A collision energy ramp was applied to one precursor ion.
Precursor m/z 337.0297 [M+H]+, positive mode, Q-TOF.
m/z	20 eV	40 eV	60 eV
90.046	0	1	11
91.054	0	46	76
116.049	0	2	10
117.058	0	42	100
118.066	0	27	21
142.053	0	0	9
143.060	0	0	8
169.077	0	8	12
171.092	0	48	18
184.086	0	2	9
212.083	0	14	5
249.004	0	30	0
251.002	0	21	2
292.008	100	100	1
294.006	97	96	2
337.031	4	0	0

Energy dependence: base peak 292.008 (C12H11BrN3O+) at low CE -> 117.058 (C8H7N+) at high CE.
- Exercise: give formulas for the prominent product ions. 292.008 C12H11BrN3O+, 212.083 C12H10N3O+, 118.066 C8H8N+, 117.058 C8H7N+, 116.049 C8H6N+
- Give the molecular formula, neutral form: C13H13BrN4O2
- Structure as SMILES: CC(Nc1cccc(Oc2ncc(Br)cn2)c1)C(N)=O
